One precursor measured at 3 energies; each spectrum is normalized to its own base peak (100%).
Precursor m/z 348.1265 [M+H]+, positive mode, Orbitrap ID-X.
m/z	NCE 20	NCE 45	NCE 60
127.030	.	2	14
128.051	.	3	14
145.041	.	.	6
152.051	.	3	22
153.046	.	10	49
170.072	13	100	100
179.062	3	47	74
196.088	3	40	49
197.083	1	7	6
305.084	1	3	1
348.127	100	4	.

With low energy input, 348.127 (C16H16F2N5O2+) is the prominent product ion; with high energy input, 170.072 (C7H9FN3O+) is.
- Fragmentation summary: 196.088 C9H11FN3O+, 179.062 C9H8FN2O+, 170.072 C7H9FN3O+, 153.046 C7H6FN2O+, 127.030 C5H4FN2O+
- So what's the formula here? C16H15F2N5O2
- SMILES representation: Cc1nc(N2CCN(c3nc4ccc(F)cc4o3)CC2)[nH]c(=O)c1F
- Known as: 5-fluoro-2-[4-(6-fluoro-1,3-benzoxazol-2-yl)piperazin-1-yl]-6-methyl-3,4-dihydropyrimidin-4-one
